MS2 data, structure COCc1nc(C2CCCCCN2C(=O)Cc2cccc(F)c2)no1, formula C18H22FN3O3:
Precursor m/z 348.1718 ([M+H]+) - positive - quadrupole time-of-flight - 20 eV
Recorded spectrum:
abundant: 98.0970 234.1300. less abundant: 212.1403 348.1716. low abundance: 288.1513.
